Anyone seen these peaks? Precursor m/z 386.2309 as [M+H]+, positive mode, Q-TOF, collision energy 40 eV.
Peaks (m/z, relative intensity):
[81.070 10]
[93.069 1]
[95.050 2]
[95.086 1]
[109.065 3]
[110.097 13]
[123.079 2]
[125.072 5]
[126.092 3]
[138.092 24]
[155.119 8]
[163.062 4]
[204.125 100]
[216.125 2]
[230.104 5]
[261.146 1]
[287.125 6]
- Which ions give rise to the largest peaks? 204.125 C10H14N5+; 138.092 C8H12NO+; 110.097 C7H12N+
- From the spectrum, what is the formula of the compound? C19H27N7O2
- Number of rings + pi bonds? 10
- Functional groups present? amide, secondary amine, pyrazole, pyrimidine
- Structure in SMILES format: Cc1cc(C)nc(-n2nc(C)cc2NC(=O)CNC2CCCCC2C(N)=O)n1
